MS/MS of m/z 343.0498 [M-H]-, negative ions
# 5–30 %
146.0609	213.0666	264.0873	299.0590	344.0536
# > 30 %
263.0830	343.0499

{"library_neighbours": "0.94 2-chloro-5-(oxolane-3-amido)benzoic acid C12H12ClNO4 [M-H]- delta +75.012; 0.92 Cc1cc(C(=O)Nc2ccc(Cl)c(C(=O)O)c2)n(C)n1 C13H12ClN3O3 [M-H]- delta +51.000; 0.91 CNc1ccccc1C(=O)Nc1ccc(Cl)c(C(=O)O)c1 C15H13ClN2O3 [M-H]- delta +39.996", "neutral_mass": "344.0564", "formula": "C17H13ClN2O4", "precursor_ion": "C17H12ClN2O4-", "fragments": "299.0590 C16H12ClN2O2-; 263.0830 C16H11N2O2-; 146.0609 C9H8NO-", "smiles": "c1cc(NC(=O)c2ccc3c(c2)CCC(=O)N3)cc(C(=O)O)c1Cl", "instrument": "Bruker timsTOF Pro 2", "collision_energy": "20/40/60 eV combined", "ccs": "183.5"}
